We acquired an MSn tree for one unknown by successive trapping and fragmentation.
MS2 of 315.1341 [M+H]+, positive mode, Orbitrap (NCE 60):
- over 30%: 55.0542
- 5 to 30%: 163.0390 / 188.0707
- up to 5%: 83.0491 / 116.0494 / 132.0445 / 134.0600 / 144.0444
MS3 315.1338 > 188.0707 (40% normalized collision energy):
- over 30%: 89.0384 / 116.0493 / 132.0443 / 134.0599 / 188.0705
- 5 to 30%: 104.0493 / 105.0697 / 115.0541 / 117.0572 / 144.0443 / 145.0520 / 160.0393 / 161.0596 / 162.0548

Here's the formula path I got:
C17H19N2O4+ -(C6H9NO2)-> C11H10NO2+
Top-ranked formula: C17H18N2O4
Any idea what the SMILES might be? O=C(NCc1cc(-c2ccc3c(c2)OCCO3)on1)C1CCC1
